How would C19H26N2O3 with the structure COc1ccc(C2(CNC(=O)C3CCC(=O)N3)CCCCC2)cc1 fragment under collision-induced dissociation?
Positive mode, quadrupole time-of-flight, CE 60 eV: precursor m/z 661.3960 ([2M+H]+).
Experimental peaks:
- 78.046 6 "C6H6+"
- 84.045 84 "C4H6NO+"
- 85.101 4 "C6H13+"
- 93.071 4 "C7H9+"
- 95.087 10 "C7H11+"
- 112.112 34 "C7H14N+"
- 121.065 100 "C8H9O+"
- 129.066 75 "C5H9N2O2+"
- 203.143 16 "C14H19O+"
- 223.143 24 "C12H19N2O2+"
Ion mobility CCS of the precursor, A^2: 257.8
